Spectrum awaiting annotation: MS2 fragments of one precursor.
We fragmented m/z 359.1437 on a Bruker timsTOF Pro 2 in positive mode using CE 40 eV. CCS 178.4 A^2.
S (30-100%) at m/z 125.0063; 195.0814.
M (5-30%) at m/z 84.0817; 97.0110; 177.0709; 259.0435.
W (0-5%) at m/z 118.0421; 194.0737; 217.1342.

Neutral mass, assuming [M+H]+: 359.1437 - 1.0073 = 358.1364 Da.
Q: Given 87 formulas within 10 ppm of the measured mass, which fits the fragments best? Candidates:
C14H17F3N6O2 -0.2 ppm, 100%
C16H23FN2O4S +0.5 ppm, 100%
C12H22N8OS2 +1.7 ppm, 95%
C10H24FN6O3PS +3.3 ppm, 100%
C19H22N2O3S +3.7 ppm, 100%
Coverage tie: C19H22N2O3S and C14H17F3N6O2. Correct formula C19H22N2O3S, mass error +3.7 ppm, RDBE 10.
Peak-by-peak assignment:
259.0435 C14H11O3S+, loss of C5H12N2
217.1342 C13H17N2O+, loss of C6H6O2S
125.0063 C6H5OS+, loss of C13H18N2O2
118.0421 C8H6O+, loss of C11H17N2O2S
97.0110 C5H5S+, loss of C14H18N2O3
84.0817 C5H10N+, loss of C14H13NO3S; tetrahydropyridinium (piperidine type)
Parts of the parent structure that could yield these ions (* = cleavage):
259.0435 *C(=O)c1ccccc1CS(=O)(=O)c1ccccc1
217.1342 *Cc1ccccc1C(=O)N1CCCC(N)C1
118.0421 *Cc1ccccc1C(*)=O
Formula C19H22N2O3S - structure NC1CCCN(C(=O)c2ccccc2CS(=O)(=O)c2ccccc2)C1.
